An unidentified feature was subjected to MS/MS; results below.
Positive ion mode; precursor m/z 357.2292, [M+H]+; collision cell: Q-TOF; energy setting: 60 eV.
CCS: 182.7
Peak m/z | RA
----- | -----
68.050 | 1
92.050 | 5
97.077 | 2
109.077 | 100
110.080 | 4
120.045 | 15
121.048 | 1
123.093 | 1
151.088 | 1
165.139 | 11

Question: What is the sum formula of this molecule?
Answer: C20H28N4O2
Question: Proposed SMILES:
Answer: CNC(=O)c1ccccc1NC(=O)CCc1c(C)nn(CC(C)C)c1C
